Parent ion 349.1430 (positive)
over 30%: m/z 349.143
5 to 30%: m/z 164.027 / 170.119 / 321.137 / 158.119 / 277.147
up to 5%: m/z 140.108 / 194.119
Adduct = [M+H]+
Candidate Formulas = C14H21F5O4 (-0.8 ppm), C17H21ClN4O2 (+1.2 ppm), C9H19F3N6O5 (-3.4 ppm), C14H21FN2O7 (+7.0 ppm), C14H22ClF5N2 (-9.9 ppm); 82 CHNOPSFCl formulas within 10 ppm
Formula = C17H21ClN4O2
Fragments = 170.119 C9H16NO2+; 158.119 C8H16NO2+; 140.108 C8H14NO+
Rdbe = 9
Smiles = CC1CCC(C(=O)O)C(C)N1Cc1cn(-c2ccc(Cl)cc2)nn1
Instrument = Bruker timsTOF Pro 2
Collision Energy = 20 eV
Ccs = 185.5
